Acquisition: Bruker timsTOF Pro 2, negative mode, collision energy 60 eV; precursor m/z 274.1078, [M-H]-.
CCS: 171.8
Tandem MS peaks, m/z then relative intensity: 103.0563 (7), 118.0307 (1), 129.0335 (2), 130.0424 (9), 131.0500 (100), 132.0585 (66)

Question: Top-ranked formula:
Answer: C15H17NO4
Question: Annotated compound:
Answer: 1-cyclopropyl-2-(4-methoxyphenyl)-5-oxopyrrolidine-3-carboxylic acid
Question: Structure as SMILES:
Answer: C1CC1N1C(=O)CC(C(=O)O)C1c1ccc(OC)cc1
